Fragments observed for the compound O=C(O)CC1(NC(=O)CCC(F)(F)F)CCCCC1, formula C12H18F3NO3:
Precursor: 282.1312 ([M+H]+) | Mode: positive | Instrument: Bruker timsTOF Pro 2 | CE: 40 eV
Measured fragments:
INTENSE (>30%): 79.055 / 81.070 / 82.029 / 95.086 / 98.097 / 122.042 / 123.081 / 142.048 | MODERATE (5-30%): 67.054 / 74.041 / 81.034 / 99.080 / 102.036 / 105.070 | FAINT (<5%): 73.029 / 77.020 / 77.039 / 93.070 / 125.021 / 141.091
CCS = 155.6
